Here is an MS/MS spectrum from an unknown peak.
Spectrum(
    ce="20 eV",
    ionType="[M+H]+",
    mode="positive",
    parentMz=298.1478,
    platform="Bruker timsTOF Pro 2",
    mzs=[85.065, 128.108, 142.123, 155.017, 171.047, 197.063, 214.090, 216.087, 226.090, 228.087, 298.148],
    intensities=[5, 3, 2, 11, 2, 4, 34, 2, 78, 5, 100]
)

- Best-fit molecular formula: C15H23NO3S
- Annotated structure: C1CC(NC(C)CS(=O)(=O)c2ccc(C)cc2)CCO1
